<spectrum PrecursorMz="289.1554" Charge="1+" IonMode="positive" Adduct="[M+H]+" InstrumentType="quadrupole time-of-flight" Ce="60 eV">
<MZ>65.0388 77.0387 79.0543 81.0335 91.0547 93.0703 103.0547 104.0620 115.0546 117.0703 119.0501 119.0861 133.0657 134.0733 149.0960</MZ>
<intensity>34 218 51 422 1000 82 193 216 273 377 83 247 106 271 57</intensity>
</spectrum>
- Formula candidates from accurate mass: C9H20N8OS (+0.2 ppm), C16H20N2O3 (+2.5 ppm), C9H17FN8O2 (+7.9 ppm); 20 CHNOPSFCl formulas within 10 ppm
- Determine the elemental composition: C16H20N2O3
- Label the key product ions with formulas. 134.0733 C9H10O+; 119.0861 C9H11+; 117.0703 C9H9+; 115.0546 C9H7+; 104.0620 C8H8+; 91.0547 C7H7+; 81.0335 C5H5O+; 77.0387 C6H5+
- Indicative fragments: 91.0547 = benzyl/tropylium; 77.0387 = phenyl
- Groups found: methoxy; urea; benzene ring; furan
- Candidate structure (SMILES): COc1ccc(C)cc1CCNC(=O)NCc1ccco1
